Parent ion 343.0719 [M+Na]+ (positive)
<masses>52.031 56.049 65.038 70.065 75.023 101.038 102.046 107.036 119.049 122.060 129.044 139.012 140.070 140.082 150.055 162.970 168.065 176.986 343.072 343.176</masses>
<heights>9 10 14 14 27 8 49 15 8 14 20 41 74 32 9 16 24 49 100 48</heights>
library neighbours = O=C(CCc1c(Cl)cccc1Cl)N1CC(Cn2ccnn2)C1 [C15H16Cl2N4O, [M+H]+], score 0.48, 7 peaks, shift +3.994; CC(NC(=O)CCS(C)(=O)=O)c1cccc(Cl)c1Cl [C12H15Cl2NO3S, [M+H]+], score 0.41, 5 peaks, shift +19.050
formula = C15H16N2O4S
precursor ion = C15H16N2NaO4S+
fragments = 129.044 C8H5N2+; 119.049 C8H7O+; 102.046 C8H6+; 56.049 C3H6N+; 52.031 C4H4+
groups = amide, aniline nitrogen, sulfonamide, benzene ring, furan
smiles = Cc1ccc(N2CCCS2(=O)=O)cc1NC(=O)c1ccco1
instrument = Orbitrap ID-X, MSn scans merged into one pseudo-MS2
collision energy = merged NCE 20/40/45/60
